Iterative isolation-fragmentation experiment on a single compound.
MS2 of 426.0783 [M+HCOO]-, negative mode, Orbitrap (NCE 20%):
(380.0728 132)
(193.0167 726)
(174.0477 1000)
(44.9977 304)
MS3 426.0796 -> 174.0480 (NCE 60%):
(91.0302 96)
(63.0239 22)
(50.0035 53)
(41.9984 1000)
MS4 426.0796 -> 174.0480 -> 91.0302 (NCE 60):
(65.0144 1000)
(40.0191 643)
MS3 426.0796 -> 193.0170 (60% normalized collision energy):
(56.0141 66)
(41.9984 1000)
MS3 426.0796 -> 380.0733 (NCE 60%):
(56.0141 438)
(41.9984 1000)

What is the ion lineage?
C17H15ClF2N5O4- -(C11H9ClN2O3)-> C6H6F2N3O- -(CH3F2NO)-> C5H3N2-
C17H15ClF2N5O4- -(CH2O2)-> C16H13ClF2N5O2-
Q: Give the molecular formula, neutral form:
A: C16H14ClF2N5O2
Q: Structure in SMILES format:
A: o1nc(-c2ccc(Cl)cc2)nc1CCNC(=O)c1cn(C)nc1C(F)F
